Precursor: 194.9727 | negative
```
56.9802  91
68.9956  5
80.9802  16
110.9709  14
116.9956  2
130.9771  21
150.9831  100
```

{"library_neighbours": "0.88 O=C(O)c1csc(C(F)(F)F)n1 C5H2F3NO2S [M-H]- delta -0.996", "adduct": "[M-H]-", "neutral_mass": "195.9806", "formula": "C6H3F3O2S", "fragments": "150.9831 C5H2F3S-; 130.9771 C5HF2S-; 110.9709 C5FS-; 80.9802 C4HS-; 68.9956 CF3-", "name": "5-(trifluoromethyl)thiophene-2-carboxylic acid", "smiles": "O=C(O)c1ccc(C(F)(F)F)s1", "instrument": "Orbitrap ID-X, MSn scans merged into one pseudo-MS2", "collision_energy": "merged NCE 15/20/40/60"}
